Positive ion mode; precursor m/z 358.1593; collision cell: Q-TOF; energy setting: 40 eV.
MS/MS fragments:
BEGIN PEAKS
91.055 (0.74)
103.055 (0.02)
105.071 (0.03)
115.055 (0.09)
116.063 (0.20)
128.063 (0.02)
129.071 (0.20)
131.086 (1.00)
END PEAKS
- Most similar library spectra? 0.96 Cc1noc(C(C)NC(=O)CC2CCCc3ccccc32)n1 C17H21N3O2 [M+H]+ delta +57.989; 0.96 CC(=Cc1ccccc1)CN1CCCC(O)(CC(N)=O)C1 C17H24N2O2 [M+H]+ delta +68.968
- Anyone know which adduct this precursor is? [M+H]+
- Give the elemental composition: C19H23N3O2S
- Which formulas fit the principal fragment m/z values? 131.086 C10H11+, 129.071 C10H9+, 116.063 C9H8+, 115.055 C9H7+, 91.055 C7H7+
- Which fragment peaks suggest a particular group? 91.055 = benzyl/tropylium
- Report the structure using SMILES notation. O=S(=O)(c1cccnc1)N1CCN(Cc2ccccc2C2CC2)CC1
